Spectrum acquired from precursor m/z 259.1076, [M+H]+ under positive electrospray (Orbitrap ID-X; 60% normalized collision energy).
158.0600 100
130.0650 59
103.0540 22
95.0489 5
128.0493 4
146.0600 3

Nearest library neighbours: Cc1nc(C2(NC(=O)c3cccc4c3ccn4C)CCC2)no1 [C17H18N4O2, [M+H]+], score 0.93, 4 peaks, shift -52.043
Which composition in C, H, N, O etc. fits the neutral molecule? C14H14N2O3
Proposed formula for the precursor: C14H15N2O3+
Annotated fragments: 158.0600 C10H8NO+, 130.0650 C9H8N+, 128.0493 C9H6N+
Neutral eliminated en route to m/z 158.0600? C4H7NO2
What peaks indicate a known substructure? 130.0650 = indolylmethyl (quinolinium)
Which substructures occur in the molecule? carboxylic acid; amide; benzene ring; indole
SMILES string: Cn1cc(C(=O)NC2(C(=O)O)CC2)c2ccccc21
